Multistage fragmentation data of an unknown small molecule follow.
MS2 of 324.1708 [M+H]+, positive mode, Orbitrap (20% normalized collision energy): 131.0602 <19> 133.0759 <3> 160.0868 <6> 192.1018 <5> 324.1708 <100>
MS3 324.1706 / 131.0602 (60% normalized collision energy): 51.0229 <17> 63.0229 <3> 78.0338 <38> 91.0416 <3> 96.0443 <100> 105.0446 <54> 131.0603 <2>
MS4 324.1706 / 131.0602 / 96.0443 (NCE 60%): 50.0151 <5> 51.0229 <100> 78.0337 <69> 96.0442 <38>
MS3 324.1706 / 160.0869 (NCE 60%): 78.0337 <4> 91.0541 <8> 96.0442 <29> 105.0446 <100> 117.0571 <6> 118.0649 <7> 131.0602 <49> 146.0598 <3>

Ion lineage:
C19H22N3O2+, minus C11H15NO2 gives C8H7N2+
C19H22N3O2+, minus C10H12O2 gives C9H10N3+
{"formula": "C19H21N3O2", "smiles": "COc1cc2c(cc1OC)CN(Cc1cn3ccccc3n1)CC2"}
